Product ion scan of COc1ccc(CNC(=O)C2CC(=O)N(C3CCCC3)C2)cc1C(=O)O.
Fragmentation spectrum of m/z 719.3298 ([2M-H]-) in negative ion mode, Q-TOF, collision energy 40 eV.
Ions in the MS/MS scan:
98.024   7 "C4H4NO2-" / 119.050   23 "C8H7O-" / 180.104   2 "C10H14NO2-" / 188.072   4 "C11H10NO2-" / 195.114   99 "C10H15N2O2-" / 218.082   12 "C12H12NO3-" / 247.110   9 "C13H15N2O3-" / 285.160   31 "C17H21N2O2-" / 315.170   94 "C18H23N2O3-" / 359.160   100 "C19H23N2O5-"
CCS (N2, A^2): 262.4
